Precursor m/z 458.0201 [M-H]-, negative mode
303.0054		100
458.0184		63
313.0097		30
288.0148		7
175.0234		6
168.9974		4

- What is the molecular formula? C18H11Cl2F4N5O
- Proposed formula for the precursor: C18H10Cl2F4N5O-
- Elucidated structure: O=C(NC(=Nc1cc(C(F)(F)F)[nH]n1)Nc1cc(F)cc(Cl)c1)c1cccc(Cl)c1
- Common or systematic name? Parimifasor
- Instrument: Orbitrap ID-X
- Which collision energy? NCE 20
